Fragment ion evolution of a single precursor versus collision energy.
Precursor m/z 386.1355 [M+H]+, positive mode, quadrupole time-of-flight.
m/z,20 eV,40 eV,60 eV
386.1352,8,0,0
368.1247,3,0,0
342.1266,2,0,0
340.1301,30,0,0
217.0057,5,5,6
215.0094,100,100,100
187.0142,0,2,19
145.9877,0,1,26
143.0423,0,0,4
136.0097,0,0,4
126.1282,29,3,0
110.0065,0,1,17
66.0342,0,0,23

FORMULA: C17H21F2N3O3S
SMILES: Cn1nc(C(F)F)c2cc(C(=O)NC(CC3CCCCC3)C(=O)O)sc21
